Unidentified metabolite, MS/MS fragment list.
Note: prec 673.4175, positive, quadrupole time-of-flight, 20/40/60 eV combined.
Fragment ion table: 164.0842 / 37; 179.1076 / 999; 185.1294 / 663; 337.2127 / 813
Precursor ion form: [2M+H]+. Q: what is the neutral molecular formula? C18H28N2O4. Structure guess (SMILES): COc1cc(C)c(C(C)NC(=O)NC2CCC(O)CC2)cc1OC.
